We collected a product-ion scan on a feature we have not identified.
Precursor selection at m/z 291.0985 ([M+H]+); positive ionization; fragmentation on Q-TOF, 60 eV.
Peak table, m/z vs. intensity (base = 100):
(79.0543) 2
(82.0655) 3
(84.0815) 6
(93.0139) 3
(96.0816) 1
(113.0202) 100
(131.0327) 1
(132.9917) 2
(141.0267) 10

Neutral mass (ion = [M+H]+): 291.0985 - 1.0073 = 290.0912 Da.
45 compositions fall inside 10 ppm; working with C12H16F2N2O2S (+4.0 ppm; RDBE 5).
How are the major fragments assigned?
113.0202 C6H3F2+, loss of C6H14N2O2S
84.0815 C5H10N+, loss of C7H7F2NO2S; tetrahydropyridinium (piperidine type)
Which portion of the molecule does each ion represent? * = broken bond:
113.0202 *c1cc(F)cc(F)c1
We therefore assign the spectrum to NCC1CCCCN1S(=O)(=O)c1cc(F)cc(F)c1, a compound of formula C12H16F2N2O2S.
